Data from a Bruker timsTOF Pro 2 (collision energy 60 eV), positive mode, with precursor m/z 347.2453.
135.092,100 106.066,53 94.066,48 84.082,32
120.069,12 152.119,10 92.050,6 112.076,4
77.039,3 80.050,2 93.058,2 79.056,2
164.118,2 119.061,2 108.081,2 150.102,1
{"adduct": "[M+H]+", "candidate_formulas": "C17H35N2O3P (-1.5 ppm), C19H30N4O2 (+3.3 ppm), C18H34O6 (+7.2 ppm); 15 CHNOPSFCl formulas within 10 ppm", "formula": "C19H30N4O2", "fragments": "135.092 C8H11N2+, 106.066 C7H8N+, 94.066 C6H8N+", "name": "N-{[6-(dimethylamino)pyridin-2-yl]methyl}-1-(2,2-dimethylpropanoyl)piperidine-3-carboxamide", "smiles": "CN(C)c1cccc(CNC(=O)C2CCCN(C(=O)C(C)(C)C)C2)n1"}
